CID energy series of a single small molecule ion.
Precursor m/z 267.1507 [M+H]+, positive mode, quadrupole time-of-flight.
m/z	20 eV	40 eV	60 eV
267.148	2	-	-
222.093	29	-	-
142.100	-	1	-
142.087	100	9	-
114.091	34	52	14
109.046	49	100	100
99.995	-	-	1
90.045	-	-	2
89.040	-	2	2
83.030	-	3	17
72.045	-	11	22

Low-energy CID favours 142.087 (C7H12NO2+), whereas high-energy CID favours 109.046 (C7H6F+).
FRAGMENTS	222.093 C12H13FNO2+, 142.087 C7H12NO2+, 114.091 C6H12NO+, 109.046 C7H6F+, 72.045 C3H6NO+
FORMULA	C14H19FN2O2
SMILES	CN(C)C(=O)CCCC(=O)NCc1ccc(F)cc1
